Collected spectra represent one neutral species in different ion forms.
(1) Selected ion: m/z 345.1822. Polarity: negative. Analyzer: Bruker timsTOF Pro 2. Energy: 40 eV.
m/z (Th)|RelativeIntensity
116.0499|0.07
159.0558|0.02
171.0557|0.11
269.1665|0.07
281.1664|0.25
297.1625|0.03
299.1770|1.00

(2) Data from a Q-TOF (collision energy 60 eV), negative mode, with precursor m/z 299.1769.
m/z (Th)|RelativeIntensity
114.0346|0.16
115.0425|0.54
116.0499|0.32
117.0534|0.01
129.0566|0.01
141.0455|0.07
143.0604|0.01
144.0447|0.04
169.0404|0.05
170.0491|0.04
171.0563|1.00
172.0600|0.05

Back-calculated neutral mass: 300.1840 from 345.1822 as [M+HCOO]-; 300.1842 from 299.1769 as [M-H]-.
1. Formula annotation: C18H24N2O2
2. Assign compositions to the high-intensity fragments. from the [M-H]- precursor, 171.0563 C10H7N2O-, 141.0455 C9H5N2-, 116.0499 C8H6N-, 115.0425 C8H5N-, 114.0346 C8H4N-
3. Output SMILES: O=C(NCC1(CCO)CCCCC1)c1ccc2cc[nH]c2c1
4. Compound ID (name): N-{[1-(2-hydroxyethyl)cyclohexyl]methyl}-1H-indole-6-carboxamide
